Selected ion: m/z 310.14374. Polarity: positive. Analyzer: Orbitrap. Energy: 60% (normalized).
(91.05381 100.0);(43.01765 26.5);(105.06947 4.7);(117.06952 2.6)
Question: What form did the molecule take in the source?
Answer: [M+H]+
Question: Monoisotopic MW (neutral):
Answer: 309.1365
Question: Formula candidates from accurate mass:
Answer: C19H19NO3 (-0.1 ppm), C11H21ClFN5O2 (-1.0 ppm), C14H20ClN5O (+2.7 ppm), C12H25ClN3O2P (-2.7 ppm), C12H16FN7O2 (+4.9 ppm); 18 CHNOPSFCl formulas within 5 ppm
Question: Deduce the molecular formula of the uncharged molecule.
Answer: C19H19NO3
Question: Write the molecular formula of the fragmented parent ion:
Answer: C19H20NO3+
Question: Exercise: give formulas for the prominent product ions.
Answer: 105.06947 C8H9+; 91.05381 C7H7+; 43.01765 C2H3O+
Question: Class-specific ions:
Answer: 91.05381 = benzyl/tropylium
Question: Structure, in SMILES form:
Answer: CC(=O)OC1C(=O)N(Cc2ccccc2)C1c1ccc(C)cc1
